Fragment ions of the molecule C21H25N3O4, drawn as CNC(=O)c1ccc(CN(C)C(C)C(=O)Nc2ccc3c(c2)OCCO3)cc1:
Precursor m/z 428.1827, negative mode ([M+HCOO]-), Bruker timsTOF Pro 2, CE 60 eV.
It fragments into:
big peaks (> 30 %) at m/z 122.025.
mid-size peaks (5–30 %) at m/z 150.055.
small peaks (≤ 5 %) at m/z 94.030 / 178.046 / 120.046 / 118.065.
